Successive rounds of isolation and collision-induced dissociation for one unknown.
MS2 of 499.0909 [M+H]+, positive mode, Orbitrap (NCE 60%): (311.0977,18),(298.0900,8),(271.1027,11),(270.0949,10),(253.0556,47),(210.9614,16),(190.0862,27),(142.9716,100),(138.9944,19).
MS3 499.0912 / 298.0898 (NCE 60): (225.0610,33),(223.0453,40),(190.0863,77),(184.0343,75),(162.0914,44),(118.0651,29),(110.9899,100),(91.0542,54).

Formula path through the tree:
C25H24ClN2O3S2+, minus C8H8ClNOS gives C17H16NO2S+
formula: C25H23ClN2O3S2
smiles: O=C1NC(c2ccc(N3CCOCC3)cc2)(c2ccsc2)CC(O)=C1Sc1ccccc1Cl
name: GNE-140
